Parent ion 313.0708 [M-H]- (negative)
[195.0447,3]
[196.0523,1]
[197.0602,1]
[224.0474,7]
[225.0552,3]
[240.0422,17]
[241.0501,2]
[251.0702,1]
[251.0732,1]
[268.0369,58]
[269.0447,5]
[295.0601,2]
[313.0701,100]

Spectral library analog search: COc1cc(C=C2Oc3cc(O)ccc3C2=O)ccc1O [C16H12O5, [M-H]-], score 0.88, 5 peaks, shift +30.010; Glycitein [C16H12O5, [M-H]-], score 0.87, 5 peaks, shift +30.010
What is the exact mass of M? 314.0790
Possible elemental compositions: C9H15F5O6 (-2.6 ppm), C17H14O6 (-3.1 ppm), C10H19O9P (+4.5 ppm), C8H16F2N6OS2 (-4.6 ppm), C21H14OS (+4.9 ppm); 35 CHNOPSFCl formulas within 5 ppm
Give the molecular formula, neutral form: C17H14O6
Product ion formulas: 268.0369 C15H8O5-, 240.0422 C14H8O4-, 224.0474 C14H8O3-
Classification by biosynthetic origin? Polyketides; Polycyclic aromatic polyketides
Name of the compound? 1,3,8-trihydroxy-6-[(2S)-2-hydroxypropyl]anthracene-9,10-dione
Predicted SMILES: CC(O)Cc1cc(O)c2c(c1)C(=O)c1cc(O)cc(O)c1C2=O
Reported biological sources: Penicillium restrictum, Penicillium oxalicum and others
Which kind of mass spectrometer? Orbitrap ID-X
CE: merged NCE 20/60
